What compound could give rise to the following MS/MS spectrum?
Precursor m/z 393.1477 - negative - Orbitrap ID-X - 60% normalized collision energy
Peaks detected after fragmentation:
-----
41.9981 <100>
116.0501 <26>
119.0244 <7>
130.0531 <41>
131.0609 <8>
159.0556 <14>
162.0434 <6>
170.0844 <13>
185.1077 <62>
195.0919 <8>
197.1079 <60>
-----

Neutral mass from [M+Cl]-: 393.1477 - 34.9694 = 358.1783 Da.
Mass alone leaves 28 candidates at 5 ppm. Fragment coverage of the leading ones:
C14H26N6O3S -1.1 ppm, 55%
C15H19FN10 +1.3 ppm, 67%
C12H20F2N10O -1.9 ppm, 100%
C22H22N4O -3.0 ppm, 100%
C15H27N4O4P +3.6 ppm, 58%
Parsimony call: C22H22N4O (-3.0 ppm, RDBE 14) beats C12H20F2N10O, which covers the fragments equally but needs more heteroatom kinds.
Fragment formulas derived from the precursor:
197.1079 C13H13N2-, loss of C9H9ClN2O
195.0919 C13H11N2-, loss of C9H11ClN2O
185.1077 C12H13N2-, loss of C10H9ClN2O
170.0844 C11H10N2-, loss of C11H12ClN2O
159.0556 C9H7N2O-, loss of C13H15ClN2
131.0609 C8H7N2-, loss of C14H15ClN2O
130.0531 C8H6N2-, loss of C14H16ClN2O
116.0501 C8H6N-, loss of C14H16ClN3O
41.9981 CNO-, loss of C21H22ClN3; cyanate
Observed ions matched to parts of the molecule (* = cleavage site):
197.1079 *CCC(CC*)Cc1nc2ccccc2[nH]1
159.0556 *N(*)C(=O)c1ccc(C#N)cc1C
131.0609 *Cc1nc2ccccc2[nH]1
130.0531 *Cc1nc2ccccc2[nH]1
Structure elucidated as Cc1cc(C#N)ccc1C(=O)N1CCC(Cc2nc3ccccc3[nH]2)CC1; its formula is C22H22N4O.
